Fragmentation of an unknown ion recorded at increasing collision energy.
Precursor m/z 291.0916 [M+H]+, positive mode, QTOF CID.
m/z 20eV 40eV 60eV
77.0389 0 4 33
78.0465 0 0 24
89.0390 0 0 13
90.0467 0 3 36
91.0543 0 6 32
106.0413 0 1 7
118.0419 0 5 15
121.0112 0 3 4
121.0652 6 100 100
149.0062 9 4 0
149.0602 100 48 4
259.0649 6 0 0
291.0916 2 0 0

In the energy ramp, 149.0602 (C9H9O2+) starts as the base peak and 121.0652 (C8H9O+) ends as it.
{"formula": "C13H14N4O2S", "smiles": "COC(=O)c1ccc(CSc2nnnn2C2CC2)cc1"}
